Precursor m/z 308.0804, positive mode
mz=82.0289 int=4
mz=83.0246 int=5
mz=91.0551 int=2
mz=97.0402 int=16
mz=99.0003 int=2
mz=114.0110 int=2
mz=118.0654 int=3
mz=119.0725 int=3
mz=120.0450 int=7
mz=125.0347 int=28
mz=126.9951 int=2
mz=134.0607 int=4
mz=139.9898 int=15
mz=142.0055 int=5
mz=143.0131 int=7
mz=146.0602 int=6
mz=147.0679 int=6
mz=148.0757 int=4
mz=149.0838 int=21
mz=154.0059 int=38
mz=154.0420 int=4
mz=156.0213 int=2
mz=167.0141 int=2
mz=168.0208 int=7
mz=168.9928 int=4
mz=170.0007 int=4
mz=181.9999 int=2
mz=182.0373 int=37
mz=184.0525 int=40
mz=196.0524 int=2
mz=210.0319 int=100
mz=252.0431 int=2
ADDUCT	[M+H]+
NEUTRAL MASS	307.0724
FORMULA	C14H14ClN3O3
PRECURSOR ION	C14H15ClN3O3+
FRAGMENTS	210.0319 C10H9ClNO2+, 184.0525 C9H11ClNO+, 154.0059 C7H5ClNO+
GROUPS	amide; benzene ring; aryl chloride
SMILES	Cc1nnc(CC(=O)N2CC(C)Oc3c(Cl)cccc32)o1
INSTRUMENT	Bruker timsTOF Pro 2
COLLISION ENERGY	40 eV
CCS	171.2
